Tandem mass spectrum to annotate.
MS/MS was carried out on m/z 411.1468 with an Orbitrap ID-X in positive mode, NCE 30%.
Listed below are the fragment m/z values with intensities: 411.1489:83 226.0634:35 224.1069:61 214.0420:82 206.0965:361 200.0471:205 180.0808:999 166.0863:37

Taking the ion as [M+H]+, the neutral mass is 411.1468 - 1.0073 = 410.1395 Da.
Exam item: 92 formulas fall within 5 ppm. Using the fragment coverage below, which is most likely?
C22H23N2O4P 0.0 ppm, 100%
C23H23ClN2O3 -0.5 ppm, 100%
C21H19FN4O4 +1.2 ppm, 100%
In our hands C23H23ClN2O3 and C22H23N2O4P covered the product ions equally; we went with C23H23ClN2O3 (-0.5 ppm, RDBE 13).
Fragment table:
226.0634 C11H13ClNO2+, loss of C12H11NO
224.1069 C15H14NO+, loss of C8H10ClNO2
206.0965 C15H12N+, loss of C8H12ClNO3
200.0471 C9H11ClNO2+, loss of C14H13NO
180.0808 C13H10N+, loss of C10H14ClNO3
166.0863 C9H12NO2+, loss of C14H12ClNO
Structure: c12ccccc1c1ccccc1n2CC(O)CNc1cc(OC)c(Cl)cc1OC (C23H23ClN2O3).
